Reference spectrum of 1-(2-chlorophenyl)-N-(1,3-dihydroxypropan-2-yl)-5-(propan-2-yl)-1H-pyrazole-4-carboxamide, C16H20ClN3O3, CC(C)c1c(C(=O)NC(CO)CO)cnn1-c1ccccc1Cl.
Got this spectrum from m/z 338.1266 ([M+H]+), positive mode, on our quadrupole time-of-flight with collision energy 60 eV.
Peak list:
strong (>30%): 111.000 138.011 169.076 197.071 231.032
medium (5-30%): 142.065 156.076 168.069 179.014 203.037
Collision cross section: 180.5
